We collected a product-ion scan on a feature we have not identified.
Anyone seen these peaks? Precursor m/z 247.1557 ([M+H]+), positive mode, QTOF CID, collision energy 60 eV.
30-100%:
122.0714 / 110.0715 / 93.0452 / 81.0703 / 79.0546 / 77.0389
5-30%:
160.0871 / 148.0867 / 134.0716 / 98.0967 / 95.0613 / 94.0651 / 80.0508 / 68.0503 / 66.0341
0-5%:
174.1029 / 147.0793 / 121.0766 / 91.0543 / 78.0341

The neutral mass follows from [M+H]+ as 247.1557 - 1.0073 = 246.1484 Da.
There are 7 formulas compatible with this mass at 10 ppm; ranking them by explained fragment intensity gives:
C13H18N4O +1.5 ppm, 100%
C11H23N2O2P -5.2 ppm, 66%
C10H19FN4O2 -3.2 ppm, 45%
C12H23ClN2O -6.0 ppm, 24%
Since C13H18N4O explains more fragment intensity than any rival, it was chosen (+1.5 ppm, RDBE 7).
Interpretation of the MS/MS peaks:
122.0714 C6H8N3+, loss of C7H11NO
110.0715 C5H8N3+, loss of C8H11NO
93.0452 C5H5N2+, loss of C8H14N2O
81.0703 C6H9+, loss of C7H10N4O
79.0546 C6H7+, loss of C7H12N4O
These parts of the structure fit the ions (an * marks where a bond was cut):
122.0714 *CN(*)c1nccc(C)n1
110.0715 *N(*)c1nccc(C)n1
93.0452 *c1nccc(C)n1
81.0703 *C1CCCCC1*
Structure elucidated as Cc1ccnc(N2CC(=O)NC3CCCCC32)n1; its formula is C13H18N4O.
